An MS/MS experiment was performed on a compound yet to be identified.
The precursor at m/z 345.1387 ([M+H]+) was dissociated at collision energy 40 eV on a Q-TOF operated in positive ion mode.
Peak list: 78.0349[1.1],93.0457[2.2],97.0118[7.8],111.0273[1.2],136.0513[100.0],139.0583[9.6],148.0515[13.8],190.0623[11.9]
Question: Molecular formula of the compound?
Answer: C17H20N4O2S
Question: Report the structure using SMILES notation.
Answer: CC(C)(CNC(=O)CCn1nc2ccccn2c1=O)c1cccs1
